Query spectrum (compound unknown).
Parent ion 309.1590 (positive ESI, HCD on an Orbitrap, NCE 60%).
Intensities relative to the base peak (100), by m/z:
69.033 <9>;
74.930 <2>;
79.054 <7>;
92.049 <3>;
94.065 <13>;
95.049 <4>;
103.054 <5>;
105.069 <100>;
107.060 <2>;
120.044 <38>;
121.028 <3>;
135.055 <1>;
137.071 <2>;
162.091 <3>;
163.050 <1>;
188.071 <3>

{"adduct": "[M+H]+", "formula": "C19H20N2O2", "smiles": "CC(NC(=O)c1ccc(NC(=O)C2CC2)cc1)c1ccccc1"}
